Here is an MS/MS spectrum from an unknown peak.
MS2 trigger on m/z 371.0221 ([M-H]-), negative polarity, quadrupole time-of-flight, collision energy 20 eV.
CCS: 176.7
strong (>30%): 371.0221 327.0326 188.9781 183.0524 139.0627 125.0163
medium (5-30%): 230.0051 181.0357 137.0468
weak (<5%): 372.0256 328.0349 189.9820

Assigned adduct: [M-H]-. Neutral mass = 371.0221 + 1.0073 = 372.0294 Da.
186 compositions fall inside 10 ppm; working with C13H13ClN4O5S (-0.4 ppm; RDBE 9).
Which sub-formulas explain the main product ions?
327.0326 C12H12ClN4O3S-, loss of carbon dioxide (CO2)
230.0051 C9H9ClNO2S-, loss of C4H3N3O3
188.9781 C7H6ClO2S-, loss of C6H6N4O3
183.0524 C6H7N4O3-, loss of C7H5ClO2S
181.0357 C6H5N4O3-, loss of C7H7ClO2S
139.0627 C5H7N4O-, loss of C8H5ClO4S
137.0468 C5H5N4O-, loss of C8H7ClO4S
125.0163 C7H6Cl-, loss of C6H6N4O5S
Identified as O=C(O)C1Cn2c(n[nH]c2=O)CN1S(=O)(=O)Cc1ccccc1Cl (molecular formula C13H13ClN4O5S).
